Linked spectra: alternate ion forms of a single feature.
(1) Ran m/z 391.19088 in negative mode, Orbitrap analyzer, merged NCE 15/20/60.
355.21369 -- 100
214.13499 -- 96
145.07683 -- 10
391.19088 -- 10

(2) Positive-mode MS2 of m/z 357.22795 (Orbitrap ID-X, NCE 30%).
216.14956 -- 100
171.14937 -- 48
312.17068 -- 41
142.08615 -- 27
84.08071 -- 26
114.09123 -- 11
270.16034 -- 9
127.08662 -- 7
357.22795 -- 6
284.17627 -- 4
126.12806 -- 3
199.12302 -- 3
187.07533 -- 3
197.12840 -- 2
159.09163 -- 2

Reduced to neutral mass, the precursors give 356.2215 from 391.19088 as [M+Cl]-; 356.2207 from 357.22795 as [M+H]+.
Formula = C20H28N4O2
Fragments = from the [M+Cl]- precursor, 355.21369 C20H27N4O2-, 214.13499 C13H16N3-, 145.07683 C9H9N2-
Smiles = CCNC(=O)CCCC(=O)N1CCCC(c2nc3ccc(C)cc3[nH]2)C1
